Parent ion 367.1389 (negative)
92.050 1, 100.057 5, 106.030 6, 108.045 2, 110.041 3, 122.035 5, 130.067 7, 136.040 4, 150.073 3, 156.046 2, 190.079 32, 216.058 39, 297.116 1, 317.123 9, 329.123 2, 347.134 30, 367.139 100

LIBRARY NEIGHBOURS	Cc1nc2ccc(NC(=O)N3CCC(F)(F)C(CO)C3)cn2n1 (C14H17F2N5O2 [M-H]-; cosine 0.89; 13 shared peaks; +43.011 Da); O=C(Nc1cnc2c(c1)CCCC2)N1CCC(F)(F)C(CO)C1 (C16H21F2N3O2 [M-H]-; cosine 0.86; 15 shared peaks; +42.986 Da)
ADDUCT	[M-H]-
FORMULA	C17H19F3N4O2
FRAGMENTS	347.134 C17H17F2N4O2-, 216.058 C11H7FN3O-, 190.079 C10H9FN3-, 136.040 C7H6NO2-, 130.067 C6H9FNO-, 122.035 C5H4N3O-, 100.057 C5H7FN-
RDBE	9
SMILES	Cc1cc(NC(=O)N2CCC(F)(F)C(CO)C2)nn1-c1cccc(F)c1
INSTRUMENT	Bruker timsTOF Pro 2
COLLISION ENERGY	stepped 20/40/60 eV
CCS	188.1
